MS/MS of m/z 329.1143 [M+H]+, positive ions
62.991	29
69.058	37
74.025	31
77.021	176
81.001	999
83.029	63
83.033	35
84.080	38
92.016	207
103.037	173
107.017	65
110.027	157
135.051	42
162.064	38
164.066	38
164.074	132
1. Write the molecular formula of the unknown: C12H19F3N2O3S
2. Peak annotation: 92.016 C2H6NOS+, 81.001 CH5O2S+, 77.021 C3H3F2+
3. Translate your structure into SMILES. CC1CCS(=O)(=O)CCN1C(=O)NCC1(C(F)(F)F)CC1
4. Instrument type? Bruker timsTOF Pro 2
5. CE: 60 eV
6. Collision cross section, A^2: 165.5
